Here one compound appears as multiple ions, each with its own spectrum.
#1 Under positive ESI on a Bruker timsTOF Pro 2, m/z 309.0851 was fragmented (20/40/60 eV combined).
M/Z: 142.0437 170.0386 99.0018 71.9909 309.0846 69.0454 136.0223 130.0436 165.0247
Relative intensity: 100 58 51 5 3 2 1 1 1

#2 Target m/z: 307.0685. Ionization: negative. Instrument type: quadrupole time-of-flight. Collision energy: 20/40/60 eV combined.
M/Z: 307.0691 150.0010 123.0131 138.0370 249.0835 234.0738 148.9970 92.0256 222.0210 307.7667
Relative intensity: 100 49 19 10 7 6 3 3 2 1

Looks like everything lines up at 308.0778 from 309.0851 as [M+H]+, 308.0758 from 307.0685 as [M-H]- neutral.
{"formula": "C13H16N4OS2", "fragments": "from the [M+H]+ precursor, 170.0386 C6H8N3OS+; 142.0437 C5H8N3S+; 99.0018 C3H3N2S+", "smiles": "CSc1ccccc1NC(=O)CN(C)c1nnc(C)s1"}
